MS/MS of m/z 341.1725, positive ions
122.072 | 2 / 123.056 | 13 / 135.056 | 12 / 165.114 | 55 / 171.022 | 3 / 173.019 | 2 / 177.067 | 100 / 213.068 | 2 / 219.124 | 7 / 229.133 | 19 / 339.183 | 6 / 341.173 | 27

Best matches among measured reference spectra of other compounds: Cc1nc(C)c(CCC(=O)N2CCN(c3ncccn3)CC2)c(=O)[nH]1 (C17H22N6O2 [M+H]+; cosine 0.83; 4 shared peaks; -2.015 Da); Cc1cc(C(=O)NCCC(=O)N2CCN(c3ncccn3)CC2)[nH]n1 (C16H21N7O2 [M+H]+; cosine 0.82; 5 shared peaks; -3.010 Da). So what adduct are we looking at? [M+H]+. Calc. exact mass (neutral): 340.1648. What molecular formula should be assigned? C17H20N6O2. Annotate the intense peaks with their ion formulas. 219.124 C11H15N4O+; 177.067 C9H9N2O2+; 165.114 C8H13N4+; 135.056 C7H7N2O+; 123.056 C6H7N2O+. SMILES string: O=C(NCCC(=O)N1CCN(c2ncccn2)CC1)c1ccccn1. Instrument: Bruker timsTOF Pro 2. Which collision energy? 20 eV. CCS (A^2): 185.1.
